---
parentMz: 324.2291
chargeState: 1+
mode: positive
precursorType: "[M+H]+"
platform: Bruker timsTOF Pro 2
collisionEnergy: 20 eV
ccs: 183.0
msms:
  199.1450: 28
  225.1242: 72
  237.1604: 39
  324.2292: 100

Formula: C17H29N3O3
Fragments: 237.1604 C13H21N2O2+; 225.1242 C11H17N2O3+; 199.1450 C10H19N2O2+
Rdbe: 5
Smiles: O=C(NCC1CCCC1)N1CCCC(C(=O)N2CCOCC2)C1
